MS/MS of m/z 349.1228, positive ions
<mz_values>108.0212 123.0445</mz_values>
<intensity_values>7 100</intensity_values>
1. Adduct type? [M+H]+
2. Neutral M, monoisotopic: 348.1144
3. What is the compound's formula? C17H20N2O4S
4. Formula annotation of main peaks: 123.0445 C7H7O2+; 108.0212 C6H4O2+
5. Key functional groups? ester; amide; furan; thiazole
6. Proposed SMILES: CCOC(=O)c1sc(N(C(=O)c2ccc(CC)o2)C2CC2)nc1C
7. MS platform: Bruker timsTOF Pro 2
8. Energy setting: 60 eV
9. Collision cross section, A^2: 182.4
